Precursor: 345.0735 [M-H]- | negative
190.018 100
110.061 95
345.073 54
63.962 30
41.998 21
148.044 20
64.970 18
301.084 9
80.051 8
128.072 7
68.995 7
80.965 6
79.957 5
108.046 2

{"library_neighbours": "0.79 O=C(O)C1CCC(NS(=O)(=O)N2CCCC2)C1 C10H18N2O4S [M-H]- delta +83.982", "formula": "C11H17F3N2O5S", "fragments": "190.018 C6H8NO4S-, 148.044 C5H10NO2S-, 110.061 C6H8NO-, 64.970 HO2S-, 63.962 O2S-", "rdbe": "3", "groups": "carboxylic acid; alcohol; sulfonamide; piperidine; pyrrolidine; trifluoromethyl", "smiles": "O=C(O)C1CCCN(S(=O)(=O)N2CCC(O)(C(F)(F)F)C2)C1", "instrument": "Orbitrap ID-X, MSn scans merged into one pseudo-MS2", "collision_energy": "merged NCE 20/30/40/60"}
